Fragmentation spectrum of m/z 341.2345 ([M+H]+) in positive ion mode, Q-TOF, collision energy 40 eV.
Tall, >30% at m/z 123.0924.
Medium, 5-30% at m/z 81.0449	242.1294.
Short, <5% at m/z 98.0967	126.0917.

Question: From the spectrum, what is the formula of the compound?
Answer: C20H28N4O
Question: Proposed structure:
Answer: CCCn1cc(CNc2ccc(C(=O)N3CCCCC3C)cc2)cn1
